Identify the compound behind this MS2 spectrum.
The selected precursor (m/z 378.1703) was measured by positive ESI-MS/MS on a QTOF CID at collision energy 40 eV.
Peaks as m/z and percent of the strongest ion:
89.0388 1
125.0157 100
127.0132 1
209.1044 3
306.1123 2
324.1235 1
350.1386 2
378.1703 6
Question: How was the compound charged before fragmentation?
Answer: [M+H]+
Question: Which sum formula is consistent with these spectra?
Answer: C18H24ClN5O2
Question: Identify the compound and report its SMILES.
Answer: O1CCN(c2nnc(C(=O)NCc3ccc(Cl)cc3)n2CC)CC1CC
